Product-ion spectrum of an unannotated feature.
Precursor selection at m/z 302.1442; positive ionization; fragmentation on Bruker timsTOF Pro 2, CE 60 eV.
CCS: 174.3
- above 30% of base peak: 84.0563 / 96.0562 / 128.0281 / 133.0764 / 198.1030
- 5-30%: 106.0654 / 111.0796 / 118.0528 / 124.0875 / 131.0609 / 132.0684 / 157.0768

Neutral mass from [M+H]+: 302.1442 - 1.0073 = 301.1369 Da.
How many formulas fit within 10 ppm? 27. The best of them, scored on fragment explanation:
C12H20FN5OS -1.1 ppm, 86%
C15H19N5S +2.7 ppm, 100%
C17H17F2N3 -7.1 ppm, 91%
C17H20ClN3 +7.8 ppm, 91%
The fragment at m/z 128.0281 argues against C17H17F2N3, since only C15H19N5S gives a fit, namely C4H6N3S+.
Result: C15H19N5S explains the most MS/MS signal at +2.7 ppm, RDBE 9.
Fragments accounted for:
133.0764 C8H9N2+, loss of C7H11N3S
128.0281 C4H6N3S+, loss of C11H14N2
124.0875 C6H10N3+, loss of C9H10N2S
96.0562 C4H6N3+, loss of C11H14N2S
84.0563 C3H6N3+, loss of C12H14N2S
Fragments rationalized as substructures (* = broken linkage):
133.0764 *c1nc2cc(C)ccc2[nH]1
128.0281 *SCc1nnc(C)n1*
124.0875 *c1nnc(C)n1CCC
84.0563 *c1nnc(C)n1*
Structure: c1(SCc2nnc(C)n2CCC)nc2cc(C)ccc2[nH]1 (C15H19N5S).
A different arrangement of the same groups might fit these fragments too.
